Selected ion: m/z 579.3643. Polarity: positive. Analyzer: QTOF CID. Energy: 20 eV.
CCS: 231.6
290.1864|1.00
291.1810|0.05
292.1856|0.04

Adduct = [2M+H]+
Formula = C16H23N3O2
Precursor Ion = C32H47N6O4+
Fragments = 290.1864 C16H24N3O2+
